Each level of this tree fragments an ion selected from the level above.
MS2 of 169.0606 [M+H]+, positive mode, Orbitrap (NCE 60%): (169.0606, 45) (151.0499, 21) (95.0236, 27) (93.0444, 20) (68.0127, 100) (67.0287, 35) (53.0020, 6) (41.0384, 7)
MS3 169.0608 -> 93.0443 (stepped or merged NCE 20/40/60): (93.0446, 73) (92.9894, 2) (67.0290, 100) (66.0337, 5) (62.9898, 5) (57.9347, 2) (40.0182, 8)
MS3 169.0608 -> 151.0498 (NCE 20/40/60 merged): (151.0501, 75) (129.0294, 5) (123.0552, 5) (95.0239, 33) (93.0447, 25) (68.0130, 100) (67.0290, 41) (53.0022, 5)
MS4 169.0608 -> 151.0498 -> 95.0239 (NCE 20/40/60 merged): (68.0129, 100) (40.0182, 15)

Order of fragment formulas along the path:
C7H9N2O3+ -(C2H4O3)-> C5H5N2+
C7H9N2O3+ -(H2O)-> C7H7N2O2+ -(C3H4O)-> C4H3N2O+
Chemical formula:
C7H8N2O3
Compound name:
6,7-dihydro-5H-pyrazolo[5,1-b][1,3]oxazine-2-carboxylic acid
Enter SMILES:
C1CCn2nc(C(=O)O)cc2O1
